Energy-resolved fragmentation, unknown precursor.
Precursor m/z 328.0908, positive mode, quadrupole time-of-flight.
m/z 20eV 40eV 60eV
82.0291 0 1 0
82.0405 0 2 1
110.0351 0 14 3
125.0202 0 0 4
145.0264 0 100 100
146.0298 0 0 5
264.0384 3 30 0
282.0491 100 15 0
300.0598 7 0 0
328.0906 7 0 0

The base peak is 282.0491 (C12H7F3N3O2+) when the collision energy is low and 145.0264 (C7H4F3+) when it is high.
1. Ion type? [M+H]+
2. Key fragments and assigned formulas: 282.0491 C12H7F3N3O2+, 264.0384 C12H5F3N3O+, 145.0264 C7H4F3+, 110.0351 C4H4N3O+
3. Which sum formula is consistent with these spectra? C14H12F3N3O3
4. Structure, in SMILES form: CCOC(=O)c1cc(NC(=O)Cc2cc(F)c(F)cc2F)[nH]n1
5. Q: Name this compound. ethyl 5-[2-(2,4,5-trifluorophenyl)acetamido]-1H-pyrazole-3-carboxylate
